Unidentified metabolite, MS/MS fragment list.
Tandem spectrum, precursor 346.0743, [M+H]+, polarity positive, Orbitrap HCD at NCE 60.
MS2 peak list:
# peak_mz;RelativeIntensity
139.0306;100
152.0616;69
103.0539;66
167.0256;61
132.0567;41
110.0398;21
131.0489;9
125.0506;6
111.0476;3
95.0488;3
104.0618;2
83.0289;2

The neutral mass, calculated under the [M+H]+ assumption, is 346.0743 - 1.0073 = 345.0670 Da.
Accurate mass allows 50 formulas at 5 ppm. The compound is C17H13ClFN3O2 (-2.9 ppm, 12 rings plus double bonds).
Observed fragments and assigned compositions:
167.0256 C9H8ClO+, loss of C8H6FN3O
152.0616 C7H7FN3+, loss of C10H7ClO2
139.0306 C8H8Cl+, loss of C9H6FN3O2
131.0489 C9H7O+, loss of C8H7ClFN3O
103.0539 C8H7+, loss of C9H7ClFN3O2
These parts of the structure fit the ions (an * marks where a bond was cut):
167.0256 *C1CCOc2ccc(Cl)cc21
152.0616 *Nc1n[nH]c2ccc(F)cc12
131.0489 *c1ccc2c(c1)C(*)CCO2
Match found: C17H13ClFN3O2 / Fc1ccc2[nH]nc(NC(=O)C3CCOc4ccc(Cl)cc43)c2c1
